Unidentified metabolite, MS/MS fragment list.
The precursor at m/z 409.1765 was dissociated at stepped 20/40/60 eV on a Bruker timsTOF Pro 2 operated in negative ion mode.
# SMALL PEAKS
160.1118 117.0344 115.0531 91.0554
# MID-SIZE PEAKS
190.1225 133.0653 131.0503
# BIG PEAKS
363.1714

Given [M+HCOO]-, one obtains M = 409.1765 - 44.9982 = 364.1783 Da.
Elemental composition C22H24N2O3 (-1.1 ppm, RDBE 12), picked from 62 formulas within 10 ppm.
The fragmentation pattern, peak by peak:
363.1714 C22H23N2O3-, loss of formic acid from the adduct (CH2O2)
190.1225 C12H16NO-, loss of C11H9NO4
133.0653 C9H9O-, loss of C14H16N2O4
131.0503 C9H7O-, loss of C14H18N2O4
The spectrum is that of N-[(1-benzofuran-3-yl)methyl]-2-(2-phenylethyl)morpholine-4-carboxamide, C22H24N2O3, SMILES O=C(NCc1coc2ccccc12)N1CCOC(CCc2ccccc2)C1.
